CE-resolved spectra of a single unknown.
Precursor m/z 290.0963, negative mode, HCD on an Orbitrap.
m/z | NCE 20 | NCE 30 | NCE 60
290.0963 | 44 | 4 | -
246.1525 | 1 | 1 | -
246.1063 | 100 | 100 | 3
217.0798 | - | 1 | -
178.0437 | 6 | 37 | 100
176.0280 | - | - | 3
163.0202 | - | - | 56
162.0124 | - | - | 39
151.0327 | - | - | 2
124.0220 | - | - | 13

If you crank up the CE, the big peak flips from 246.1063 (C13H16N3S-) to 178.0437 (C8H8N3S-).
ADDUCT	[M-H]-
FRAGMENTS	246.1063 C13H16N3S-; 178.0437 C8H8N3S-; 162.0124 C7H4N3S-
FORMULA	C14H17N3O2S
SMILES	CCc1cc2c(N3CC(C)C(C(=O)O)C3)ncnc2s1
